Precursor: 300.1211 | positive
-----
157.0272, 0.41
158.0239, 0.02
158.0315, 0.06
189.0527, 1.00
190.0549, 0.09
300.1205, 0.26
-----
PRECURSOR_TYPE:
[M+Na]+
What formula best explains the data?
C15H19NO4
What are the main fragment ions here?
189.0527 C9H10NaO3+; 157.0272 C8H6NaO2+
Key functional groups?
carboxylic acid; amide; methoxy; benzene ring; piperidine
Tentative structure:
COC(C(=O)N1CCCCC1C(=O)O)c1ccccc1
Instrument:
Bruker timsTOF Pro 2
Energy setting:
20 eV
CCS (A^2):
171.9
